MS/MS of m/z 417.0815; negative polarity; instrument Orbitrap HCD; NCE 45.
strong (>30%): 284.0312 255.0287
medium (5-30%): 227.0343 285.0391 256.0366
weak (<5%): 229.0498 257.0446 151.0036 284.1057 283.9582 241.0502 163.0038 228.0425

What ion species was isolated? [M-H]-
Possible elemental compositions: C18H21Cl2F5O (-0.4 ppm), C13H20F6O6S (+0.7 ppm), C20H18O10 (-2.9 ppm), C20H14F4N4S (+3.0 ppm); 136 CHNOPSFCl formulas within 5 ppm
Molecular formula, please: C20H18O10
Annotate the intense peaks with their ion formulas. 285.0391 C15H9O6-; 284.0312 C15H8O6-; 256.0366 C14H8O5-; 255.0287 C14H7O5-
Classify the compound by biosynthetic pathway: Shikimates and Phenylpropanoids > Flavonoids > Flavonols
Which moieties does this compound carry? phenol, alcohol, glycoside, benzene ring
Proposed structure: O=c1c(OC2OCC(O)C(O)C2O)c(-c2ccc(O)cc2)oc2cc(O)cc(O)c12
